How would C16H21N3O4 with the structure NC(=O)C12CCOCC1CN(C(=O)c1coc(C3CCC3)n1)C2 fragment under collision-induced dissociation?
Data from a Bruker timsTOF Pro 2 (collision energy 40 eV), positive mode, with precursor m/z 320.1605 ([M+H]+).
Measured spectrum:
BIG PEAKS | 150.055 [C8H8NO2+]
MID-SIZE PEAKS | 275.139 [C15H19N2O3+] 94.066 [C6H8N+]
SMALL PEAKS | 168.065 [C8H10NO3+] 122.060 [C7H8NO+] 247.108 [C13H15N2O3+] 122.024 [C6H4NO2+]
Ion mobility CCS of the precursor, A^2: 176.0
